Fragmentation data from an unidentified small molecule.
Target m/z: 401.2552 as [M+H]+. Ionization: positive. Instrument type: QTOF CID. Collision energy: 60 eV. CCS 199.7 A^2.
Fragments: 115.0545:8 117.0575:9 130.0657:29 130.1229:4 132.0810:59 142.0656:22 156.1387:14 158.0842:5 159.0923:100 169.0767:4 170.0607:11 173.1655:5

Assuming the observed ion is [M+H]+, M is 401.2552 - 1.0073 = 400.2479 Da.
How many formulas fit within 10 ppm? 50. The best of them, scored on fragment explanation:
C15H32N10OS -0.5 ppm, 86%
C22H32N4O3 +1.2 ppm, 100%
C16H33N8O2P +3.8 ppm, 86%
C20H29FN8 -5.0 ppm, 87%
C15H29FN10O2 +5.1 ppm, 86%
Discriminating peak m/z 170.0607: C22H32N4O3 explains as C11H8NO+; C20H29FN8 has no candidate.
Fragments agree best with C22H32N4O3, which has 9 rings plus double bonds and a +1.2 ppm error.
Here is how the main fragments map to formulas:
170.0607 C11H8NO+, loss of C11H25N3O2
159.0923 C10H11N2+, loss of C12H22N2O3; tryptophan immonium
158.0842 C10H10N2+, loss of C12H23N2O3
156.1387 C9H18NO+, loss of C13H15N3O2
142.0656 C10H8N+, loss of C12H25N3O3
132.0810 C9H10N+, loss of C13H23N3O3
130.0657 C9H8N+, loss of C13H25N3O3; indolylmethyl (quinolinium)
117.0575 C8H7N+, loss of C14H26N3O3
115.0545 C9H7+, loss of C13H26N4O3
Explained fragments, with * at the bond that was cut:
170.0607 *C(=O)C(*)Cc1c[nH]c2ccccc12
159.0923 *NC(*)Cc1c[nH]c2ccccc12
158.0842 *NC(*)Cc1c[nH]c2ccccc12
156.1387 *CC1CN(CC(C)C)CCO1
The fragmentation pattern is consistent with C1COC(CNC(=O)C(Cc2c[nH]c3ccccc23)NC(C)=O)CN1CC(C)C, formula C22H32N4O3.
